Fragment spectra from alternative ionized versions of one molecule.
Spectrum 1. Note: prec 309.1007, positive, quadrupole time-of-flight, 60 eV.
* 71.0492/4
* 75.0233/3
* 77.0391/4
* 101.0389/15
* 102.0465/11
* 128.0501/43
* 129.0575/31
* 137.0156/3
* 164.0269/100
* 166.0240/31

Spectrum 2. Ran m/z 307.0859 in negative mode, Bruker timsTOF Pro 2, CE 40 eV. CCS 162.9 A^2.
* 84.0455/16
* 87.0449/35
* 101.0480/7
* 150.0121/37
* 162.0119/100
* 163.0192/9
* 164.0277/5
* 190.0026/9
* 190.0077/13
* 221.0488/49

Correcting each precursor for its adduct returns 308.0934 from 309.1007 as [M+H]+; 308.0932 from 307.0859 as [M-H]-.
formula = C15H17ClN2O3
fragments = from the [M-H]- precursor, 221.0488 C11H10ClN2O-; 162.0119 C9H5ClN-; 150.0121 C8H5ClN-; 87.0449 C4H7O2-; 84.0455 C4H6NO-
smiles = COCC1(O)CN(C(=O)Cc2c[nH]c3cccc(Cl)c23)C1
